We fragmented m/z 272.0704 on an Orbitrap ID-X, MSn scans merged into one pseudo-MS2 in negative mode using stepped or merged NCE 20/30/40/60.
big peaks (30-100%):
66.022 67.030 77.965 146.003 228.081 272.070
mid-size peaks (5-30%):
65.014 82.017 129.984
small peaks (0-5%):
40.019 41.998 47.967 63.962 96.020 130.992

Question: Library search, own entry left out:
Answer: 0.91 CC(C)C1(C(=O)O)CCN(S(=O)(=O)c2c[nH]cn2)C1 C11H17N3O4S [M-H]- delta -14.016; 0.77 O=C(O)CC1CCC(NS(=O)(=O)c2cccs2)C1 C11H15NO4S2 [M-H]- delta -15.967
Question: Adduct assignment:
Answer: [M-H]-
Question: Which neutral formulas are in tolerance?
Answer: C9H17ClFNO5 (-0.9 ppm), C10H15N3O4S (-2.4 ppm), C12H16ClNO4 (+3.3 ppm), C18H11NO2 (-4.8 ppm); 18 CHNOPSFCl formulas within 5 ppm
Question: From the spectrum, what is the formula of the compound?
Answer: C10H15N3O4S
Question: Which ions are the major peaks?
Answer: 228.081 C9H14N3O2S-; 146.003 C3H4N3O2S-; 77.965 NO2S-; 67.030 C3H3N2-; 66.022 C3H2N2-
Question: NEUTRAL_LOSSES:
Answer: CO2 (carbon dioxide) to 228.081
Question: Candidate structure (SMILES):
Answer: CCC1(C(=O)O)CCN(S(=O)(=O)c2cnc[nH]2)C1
